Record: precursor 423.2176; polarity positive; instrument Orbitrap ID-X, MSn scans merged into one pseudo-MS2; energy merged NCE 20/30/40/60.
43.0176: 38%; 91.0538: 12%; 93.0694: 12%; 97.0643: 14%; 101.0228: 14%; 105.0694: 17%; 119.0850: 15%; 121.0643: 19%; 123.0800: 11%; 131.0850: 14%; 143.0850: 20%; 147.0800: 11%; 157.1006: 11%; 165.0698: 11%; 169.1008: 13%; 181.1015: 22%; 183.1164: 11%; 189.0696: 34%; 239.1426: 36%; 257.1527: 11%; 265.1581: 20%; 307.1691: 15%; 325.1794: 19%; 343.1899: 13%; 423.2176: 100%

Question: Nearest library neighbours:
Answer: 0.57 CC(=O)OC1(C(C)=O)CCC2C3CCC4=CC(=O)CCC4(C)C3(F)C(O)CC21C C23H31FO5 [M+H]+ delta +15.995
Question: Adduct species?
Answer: [M+H]+
Question: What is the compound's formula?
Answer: C23H31FO6
Question: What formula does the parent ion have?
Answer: C23H32FO6+
Question: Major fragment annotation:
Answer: 239.1426 C17H19O+; 143.0850 C11H11+; 43.0176 C2H3O+
Question: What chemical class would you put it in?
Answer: Pregnane steroids
Question: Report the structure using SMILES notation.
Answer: CC(=O)OCC(=O)C1(O)CCC2C3CCC4=CC(=O)CCC4(C)C3(F)C(O)CC21C
Question: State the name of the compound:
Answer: Fludrocortisone acetate
